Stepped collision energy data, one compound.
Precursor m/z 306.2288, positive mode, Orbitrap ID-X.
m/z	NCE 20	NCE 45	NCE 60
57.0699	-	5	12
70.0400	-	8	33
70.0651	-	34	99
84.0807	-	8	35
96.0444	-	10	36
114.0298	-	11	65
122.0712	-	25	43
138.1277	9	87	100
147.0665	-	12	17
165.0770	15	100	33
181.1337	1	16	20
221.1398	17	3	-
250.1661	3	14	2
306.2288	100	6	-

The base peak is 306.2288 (C16H28N5O+) when the collision energy is low and 138.1277 (C9H16N+) when it is high.
Q: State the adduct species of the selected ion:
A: [M+H]+
Q: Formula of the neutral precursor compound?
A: C16H27N5O
Q: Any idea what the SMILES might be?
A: CC(C)(C)n1cnc(C(=O)NC2CC(N3CCCCC3)C2)n1
